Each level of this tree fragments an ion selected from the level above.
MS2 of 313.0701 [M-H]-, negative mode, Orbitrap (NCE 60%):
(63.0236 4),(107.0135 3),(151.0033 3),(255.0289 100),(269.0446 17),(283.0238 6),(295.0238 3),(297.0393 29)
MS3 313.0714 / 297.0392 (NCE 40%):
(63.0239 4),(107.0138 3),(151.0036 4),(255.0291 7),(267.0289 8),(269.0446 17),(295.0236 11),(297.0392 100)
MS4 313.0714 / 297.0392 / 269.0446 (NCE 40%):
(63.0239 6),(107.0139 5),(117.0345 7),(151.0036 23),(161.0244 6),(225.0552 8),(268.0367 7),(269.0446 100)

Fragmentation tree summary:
C17H13O6-, minus CH4 gives C16H9O6-, minus CO gives C15H9O5-
1. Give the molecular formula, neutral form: C17H14O6
2. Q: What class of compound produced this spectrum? O-methylated flavonoids
3. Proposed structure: COc1ccc(-c2cc(=O)c3c(O)cc(O)cc3o2)cc1OC
4. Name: 4'-METHYLCHRYSOERIOL
